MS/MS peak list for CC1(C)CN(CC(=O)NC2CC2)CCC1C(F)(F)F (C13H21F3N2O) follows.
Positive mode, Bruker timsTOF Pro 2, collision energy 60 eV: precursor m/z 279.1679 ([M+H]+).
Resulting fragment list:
- Major: 109.045 111.061 194.116
- Moderate: 97.045 103.036 125.076 154.103 166.084
